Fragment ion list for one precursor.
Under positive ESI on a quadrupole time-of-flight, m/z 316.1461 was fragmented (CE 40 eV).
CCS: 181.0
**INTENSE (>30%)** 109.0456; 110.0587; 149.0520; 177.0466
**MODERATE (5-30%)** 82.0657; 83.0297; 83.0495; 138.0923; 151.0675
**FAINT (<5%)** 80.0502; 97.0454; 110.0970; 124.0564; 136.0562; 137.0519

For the [M+H]+ case the neutral comes to 316.1461 - 1.0073 = 315.1388 Da.
formula_candidates=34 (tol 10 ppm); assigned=C17H18FN3O2; error=+1.6 ppm; rdbe=10
With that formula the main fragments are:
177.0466 C9H6FN2O+, loss of C8H13NO
151.0675 C8H8FN2+, loss of C9H11NO2
149.0520 C8H6FN2+, loss of C9H13NO2
110.0970 C7H12N+, loss of C10H7FN2O2
110.0587 C6H8NO+, loss of C11H11FN2O
109.0456 C7H6F+, loss of C10H13N3O2; fluorobenzyl
82.0657 C5H8N+, loss of C12H11FN2O2
Rough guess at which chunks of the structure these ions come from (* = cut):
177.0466 *c1nc(-c2ccc(C)c(F)c2)no1
109.0456 *c1ccc(C)c(F)c1
The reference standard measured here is 5-[(3,5-diethyl-1,2-oxazol-4-yl)methyl]-3-(3-fluoro-4-methylphenyl)-1,2,4-oxadiazole, C17H18FN3O2, CCc1noc(CC)c1Cc1nc(-c2ccc(C)c(F)c2)no1.
